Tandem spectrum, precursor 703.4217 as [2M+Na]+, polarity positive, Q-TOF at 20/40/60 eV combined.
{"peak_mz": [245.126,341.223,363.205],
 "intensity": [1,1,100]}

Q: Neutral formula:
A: C21H28N2O2
Q: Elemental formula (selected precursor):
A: C42H56N4NaO4+
Q: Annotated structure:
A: c1(C2CC(N(C(=O)CCN3CCCC3=O)C3CC3)C2)ccccc1C
